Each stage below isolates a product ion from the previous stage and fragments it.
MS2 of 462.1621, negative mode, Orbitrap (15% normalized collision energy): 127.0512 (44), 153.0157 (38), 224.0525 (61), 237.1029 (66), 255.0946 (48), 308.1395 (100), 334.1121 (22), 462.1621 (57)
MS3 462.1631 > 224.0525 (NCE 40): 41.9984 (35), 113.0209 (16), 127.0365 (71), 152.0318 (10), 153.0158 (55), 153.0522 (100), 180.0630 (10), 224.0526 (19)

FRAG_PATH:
C26H22F2N3O3- -(C15H14N2O)-> C11H8F2NO2-
{"adduct": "[M-H]-", "formula": "C26H23F2N3O3", "class": "Carboxylic acids and derivatives / Amino acids, peptides, and analogues", "smiles": "CC(NC(=O)Cc1cc(F)cc(F)c1)C(=O)NC1C(=O)N(C)c2ccccc2-c2ccccc21"}
